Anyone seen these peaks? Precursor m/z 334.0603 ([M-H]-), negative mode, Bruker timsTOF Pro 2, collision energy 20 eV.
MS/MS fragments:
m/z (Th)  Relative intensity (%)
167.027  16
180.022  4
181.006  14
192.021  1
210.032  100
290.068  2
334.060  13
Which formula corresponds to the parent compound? C15H14ClN3O4. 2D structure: c1cc(Cl)cc2c1OCC(C(=O)Nc1ccn(CC(=O)O)n1)C2.
